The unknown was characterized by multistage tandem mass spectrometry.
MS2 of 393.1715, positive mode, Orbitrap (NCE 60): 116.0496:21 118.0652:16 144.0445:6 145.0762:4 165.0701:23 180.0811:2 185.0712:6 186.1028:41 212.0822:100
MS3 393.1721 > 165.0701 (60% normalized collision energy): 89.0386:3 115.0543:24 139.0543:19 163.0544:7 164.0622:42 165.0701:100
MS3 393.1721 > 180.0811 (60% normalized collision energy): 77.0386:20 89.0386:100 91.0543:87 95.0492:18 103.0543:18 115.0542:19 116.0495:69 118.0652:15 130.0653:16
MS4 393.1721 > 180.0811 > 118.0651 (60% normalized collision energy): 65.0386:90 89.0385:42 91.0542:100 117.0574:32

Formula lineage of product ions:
C25H21N4O+ -(C12H12N4O)-> C13H9+
C25H21N4O+ -(C12H11N3O)-> C13H10N+
1. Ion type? [M+H]+
2. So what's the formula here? C25H20N4O
3. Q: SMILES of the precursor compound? Cc1ncc(NC(=O)NC2c3ccccc3-c3ccccc32)c(-c2ccccc2)n1
4. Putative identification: TrkA-IN-1
